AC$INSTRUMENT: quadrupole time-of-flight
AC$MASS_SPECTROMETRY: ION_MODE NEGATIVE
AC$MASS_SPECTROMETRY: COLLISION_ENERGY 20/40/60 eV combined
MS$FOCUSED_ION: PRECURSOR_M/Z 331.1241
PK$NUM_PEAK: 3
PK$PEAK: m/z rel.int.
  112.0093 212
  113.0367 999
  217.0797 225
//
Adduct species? [M-H]-
Elemental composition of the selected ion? C16H19N4O2S-
Can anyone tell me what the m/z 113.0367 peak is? C4H5N2O2-
Interpret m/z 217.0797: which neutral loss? C4H6N2O2
Q: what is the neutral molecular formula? C16H20N4O2S
How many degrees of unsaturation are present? 9
Predicted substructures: amide; urea; benzene ring; thiazole
Structure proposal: O=C(NCC(=O)NC)Nc1nc(C)c(Cc2cccc(C)c2)s1
